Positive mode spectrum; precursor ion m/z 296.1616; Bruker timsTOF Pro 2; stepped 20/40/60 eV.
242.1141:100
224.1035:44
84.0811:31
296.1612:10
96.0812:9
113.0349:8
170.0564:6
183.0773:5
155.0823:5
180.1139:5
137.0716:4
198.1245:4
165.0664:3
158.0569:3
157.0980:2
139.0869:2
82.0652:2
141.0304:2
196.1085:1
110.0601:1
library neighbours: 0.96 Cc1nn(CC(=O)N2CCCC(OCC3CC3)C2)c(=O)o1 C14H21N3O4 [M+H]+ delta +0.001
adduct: [M+H]+
formula: C14H21N3O4
precursor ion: C14H22N3O4+
fragments: 242.1141 C10H16N3O4+; 224.1035 C10H14N3O3+; 113.0349 C4H5N2O2+; 96.0812 C6H10N+; 84.0811 C5H10N+
rdbe: 6
smiles: C1CCC1OC1CCCN(C(=O)Cn2nc(C)oc2=O)C1
name: 3-[2-(3-cyclobutoxypiperidin-1-yl)-2-oxoethyl]-5-methyl-2,3-dihydro-1,3,4-oxadiazol-2-one
